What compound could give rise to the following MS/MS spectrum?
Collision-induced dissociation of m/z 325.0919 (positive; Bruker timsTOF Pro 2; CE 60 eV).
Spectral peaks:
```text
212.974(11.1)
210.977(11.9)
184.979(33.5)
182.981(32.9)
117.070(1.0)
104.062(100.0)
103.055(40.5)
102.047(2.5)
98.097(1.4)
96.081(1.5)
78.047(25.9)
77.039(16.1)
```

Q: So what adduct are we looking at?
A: [M+H]+
Q: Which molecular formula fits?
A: C15H21BrN2O
Q: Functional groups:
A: amide; tertiary amine; benzene ring; pyrrolidine; aryl bromide
Q: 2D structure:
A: Cc1cc(C(=O)NCC2CCN(C)C2)c(C)cc1Br
